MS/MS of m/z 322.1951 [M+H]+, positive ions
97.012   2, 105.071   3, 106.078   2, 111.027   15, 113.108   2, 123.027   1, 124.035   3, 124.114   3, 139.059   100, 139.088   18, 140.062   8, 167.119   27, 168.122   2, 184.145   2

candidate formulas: C17H27N3OS (+1.1 ppm), C15H29FNO3P (+2.8 ppm), C22H24FN (-4.5 ppm), C13H27N3O6 (-6.7 ppm); 18 CHNOPSFCl formulas within 10 ppm
formula: C17H27N3OS
fragments: 167.119 C9H15N2O+; 139.088 C7H11N2O+; 139.059 C8H11S+; 124.035 C7H8S+; 111.027 C6H7S+
groups: tertiary amine; urea; pyrrolidine; thiophene
smiles: C1CCN(C2CCN(C(=O)NC(C)c3cc(C)sc3C)C2)C1
name: N-[1-(2,5-dimethylthiophen-3-yl)ethyl]-[1,3'-bipyrrolidine]-1'-carboxamide
instrument: Bruker timsTOF Pro 2
collision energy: 40 eV
ccs: 171.3
